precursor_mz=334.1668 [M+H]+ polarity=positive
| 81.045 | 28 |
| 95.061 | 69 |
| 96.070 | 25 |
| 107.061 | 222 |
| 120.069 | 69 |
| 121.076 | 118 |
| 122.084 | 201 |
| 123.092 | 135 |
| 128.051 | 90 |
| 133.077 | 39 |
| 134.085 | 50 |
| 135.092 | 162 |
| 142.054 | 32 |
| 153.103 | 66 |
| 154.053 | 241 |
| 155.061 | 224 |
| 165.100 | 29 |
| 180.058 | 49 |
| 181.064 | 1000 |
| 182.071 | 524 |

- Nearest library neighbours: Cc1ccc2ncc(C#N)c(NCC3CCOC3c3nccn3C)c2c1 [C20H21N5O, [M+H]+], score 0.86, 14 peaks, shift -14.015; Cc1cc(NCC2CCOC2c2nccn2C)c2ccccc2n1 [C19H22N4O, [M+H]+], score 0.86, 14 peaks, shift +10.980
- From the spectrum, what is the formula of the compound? C19H19N5O
- Please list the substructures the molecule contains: nitrile, benzene ring, pyridine, imidazole
- Structural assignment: Cn1ccnc1C1OCCC1CNc1c(C#N)cnc2ccccc12
- Putative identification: 4-({[(2R,3S)-2-(1-methyl-1H-imidazol-2-yl)oxolan-3-yl]methyl}amino)quinoline-3-carbonitrile
- Which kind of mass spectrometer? Bruker timsTOF Pro 2
- CE: 60 eV
- CCS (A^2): 178.8
